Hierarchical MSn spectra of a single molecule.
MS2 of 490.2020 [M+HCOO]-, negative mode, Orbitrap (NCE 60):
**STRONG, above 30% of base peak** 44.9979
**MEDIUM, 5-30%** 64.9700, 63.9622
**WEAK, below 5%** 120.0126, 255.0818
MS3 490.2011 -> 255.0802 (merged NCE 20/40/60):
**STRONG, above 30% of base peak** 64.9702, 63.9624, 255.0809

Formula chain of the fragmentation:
C24H32N3O6S- -(C13H17NO3)-> C11H15N2O3S-
1. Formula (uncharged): C23H31N3O4S
2. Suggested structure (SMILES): C(CNC(=O)CCCc1ccccc1)S(=O)(=O)N1CCN(c2ccccc2OC)CC1
